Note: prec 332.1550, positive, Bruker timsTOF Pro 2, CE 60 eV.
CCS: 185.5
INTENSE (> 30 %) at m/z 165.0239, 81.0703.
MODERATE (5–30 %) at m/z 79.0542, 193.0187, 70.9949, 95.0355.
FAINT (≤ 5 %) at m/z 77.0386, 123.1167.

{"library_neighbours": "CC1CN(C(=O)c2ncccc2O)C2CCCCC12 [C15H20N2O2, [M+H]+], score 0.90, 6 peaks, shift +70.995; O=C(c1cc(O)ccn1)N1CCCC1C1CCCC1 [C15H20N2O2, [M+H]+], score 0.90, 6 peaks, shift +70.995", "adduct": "[M+H]+", "neutral_mass": "331.1467", "candidate_formulas": "C14H28Cl2FNO2 (-1.2 ppm), C21H18FN3 (-2.3 ppm), C16H21N5OS (+3.1 ppm), C12H26FNO6S (+3.7 ppm), C11H27FN3O3PS (-5.3 ppm); 43 CHNOPSFCl formulas within 10 ppm", "formula": "C16H21N5OS", "precursor_ion": "C16H22N5OS+", "fragments": "193.0187 C7H5N4OS+; 165.0239 C6H5N4S+; 81.0703 C6H9+; 79.0542 C6H7+", "smiles": "CC(NC(=O)Cc1csc(-c2nnc[nH]2)n1)C1CC2CCC1C2", "name": "N-(1-{bicyclo[2.2.1]heptan-2-yl}ethyl)-2-[2-(4H-1,2,4-triazol-3-yl)-1,3-thiazol-4-yl]acetamide"}
